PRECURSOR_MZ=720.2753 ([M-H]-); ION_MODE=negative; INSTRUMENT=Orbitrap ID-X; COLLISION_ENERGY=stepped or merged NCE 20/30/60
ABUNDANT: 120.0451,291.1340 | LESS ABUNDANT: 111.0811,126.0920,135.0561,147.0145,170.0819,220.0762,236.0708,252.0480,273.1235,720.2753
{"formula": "C41H43N3O7S", "fragments": "291.1340 C15H19N2O4-, 273.1235 C15H17N2O3-, 252.0480 C15H10NOS-, 170.0819 C8H12NO3-, 147.0145 C8H5NS-, 126.0920 C7H12NO-, 120.0451 C7H6NO-, 111.0811 C7H11O-", "smiles": "O1C(c2ccc(CO)cc2)CC(CSc2nc(-c3ccccc3)c(-c3ccccc3)o2)OC1c1ccc(NC(=O)CCCCCCC(=O)NO)cc1", "name": "Tubacin"}
